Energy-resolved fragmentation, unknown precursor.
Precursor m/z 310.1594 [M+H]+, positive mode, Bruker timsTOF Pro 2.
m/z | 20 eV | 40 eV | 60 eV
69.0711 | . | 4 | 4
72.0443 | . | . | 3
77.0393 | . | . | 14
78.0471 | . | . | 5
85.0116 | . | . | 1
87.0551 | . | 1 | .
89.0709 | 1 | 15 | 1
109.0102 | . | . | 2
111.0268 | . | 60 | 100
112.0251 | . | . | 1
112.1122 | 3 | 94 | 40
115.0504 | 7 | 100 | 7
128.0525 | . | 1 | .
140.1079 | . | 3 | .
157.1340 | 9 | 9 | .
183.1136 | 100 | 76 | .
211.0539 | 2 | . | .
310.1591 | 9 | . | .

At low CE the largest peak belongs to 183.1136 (C9H15N2O2+); by high CE, 111.0268 (C6H7S+) is largest.
Fragments	183.1136 C9H15N2O2+; 115.0504 C4H7N2O2+; 112.1122 C7H14N+; 111.0268 C6H7S+; 89.0709 C3H9N2O+; 77.0393 C6H5+
Formula	C15H23N3O2S
Smiles	CN(CC(=O)NC(=O)NCCc1cccs1)C1CCCC1
